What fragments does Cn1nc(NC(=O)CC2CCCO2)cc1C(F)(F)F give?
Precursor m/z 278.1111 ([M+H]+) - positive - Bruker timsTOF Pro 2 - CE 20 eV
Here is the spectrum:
dominant (above 30% of base peak): 71.0502 [C4H7O+]	166.0593 [C5H7F3N3+]. intermediate (5-30%): 260.1015 [C11H13F3N3O+]	278.1115 [C11H15F3N3O2+]. minor (below 5%): 113.0604 [C6H9O2+].
